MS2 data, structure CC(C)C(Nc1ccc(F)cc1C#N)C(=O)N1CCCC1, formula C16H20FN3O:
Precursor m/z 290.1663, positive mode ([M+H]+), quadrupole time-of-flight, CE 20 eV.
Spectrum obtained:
191.0987(999) C11H12FN2+;72.0813(155) C4H10N+;290.1669(109) C16H21FN3O+;164.0873(20) C10H11FN+
CCS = 163.1
